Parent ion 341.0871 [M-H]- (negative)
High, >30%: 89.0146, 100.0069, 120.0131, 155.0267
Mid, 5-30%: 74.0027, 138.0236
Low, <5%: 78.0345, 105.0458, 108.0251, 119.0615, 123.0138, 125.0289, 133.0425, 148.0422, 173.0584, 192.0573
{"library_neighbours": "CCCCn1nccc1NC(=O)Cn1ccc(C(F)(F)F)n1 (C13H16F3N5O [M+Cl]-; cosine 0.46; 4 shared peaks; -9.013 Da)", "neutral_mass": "342.0940", "formula": "C14H13F3N4O3", "precursor_ion": "C14H12F3N4O3-", "smiles": "Cc1nn(C(F)F)c(C)c1CC(=O)Nc1ccc(F)cc1[N+](=O)[O-]", "instrument": "Bruker timsTOF Pro 2", "collision_energy": "40 eV", "ccs": "172.8"}
